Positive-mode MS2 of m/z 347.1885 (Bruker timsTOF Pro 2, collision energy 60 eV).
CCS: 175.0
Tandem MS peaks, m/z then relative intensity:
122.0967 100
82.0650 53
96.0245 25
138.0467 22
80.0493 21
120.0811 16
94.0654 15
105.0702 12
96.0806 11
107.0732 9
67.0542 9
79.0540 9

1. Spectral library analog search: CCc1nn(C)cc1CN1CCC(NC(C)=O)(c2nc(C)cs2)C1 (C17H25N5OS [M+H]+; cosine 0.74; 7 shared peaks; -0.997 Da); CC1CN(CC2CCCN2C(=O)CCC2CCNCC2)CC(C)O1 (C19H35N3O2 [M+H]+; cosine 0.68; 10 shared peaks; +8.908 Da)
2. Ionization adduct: [M+H]+
3. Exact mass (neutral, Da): 346.1805
4. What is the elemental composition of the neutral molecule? C18H23FN4O2
5. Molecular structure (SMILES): OC1(CN2CCC(Cc3nc(-c4ccc(F)cn4)no3)CC2)CCC1
